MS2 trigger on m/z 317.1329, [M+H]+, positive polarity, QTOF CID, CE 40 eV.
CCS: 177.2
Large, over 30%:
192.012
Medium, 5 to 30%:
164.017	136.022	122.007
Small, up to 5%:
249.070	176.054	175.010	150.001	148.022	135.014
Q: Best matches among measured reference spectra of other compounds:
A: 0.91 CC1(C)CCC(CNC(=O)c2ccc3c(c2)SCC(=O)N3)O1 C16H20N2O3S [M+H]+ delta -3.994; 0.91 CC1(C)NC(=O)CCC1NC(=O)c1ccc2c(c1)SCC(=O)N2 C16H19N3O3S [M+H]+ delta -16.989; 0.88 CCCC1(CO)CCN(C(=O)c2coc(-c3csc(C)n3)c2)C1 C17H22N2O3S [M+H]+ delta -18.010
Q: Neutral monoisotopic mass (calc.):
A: 316.1245
Q: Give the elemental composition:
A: C17H20N2O2S
Q: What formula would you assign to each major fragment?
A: 249.070 C12H13N2O2S+, 192.012 C9H6NO2S+, 175.010 C9H5NOS+, 164.017 C8H6NOS+, 136.022 C7H6NS+, 135.014 C7H5NS+, 122.007 C6H4NS+
Q: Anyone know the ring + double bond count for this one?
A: 9
Q: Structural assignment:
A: C(C)(C1CC1)N(C(=O)c1ccc2c(c1)SCC(=O)N2)C1CC1
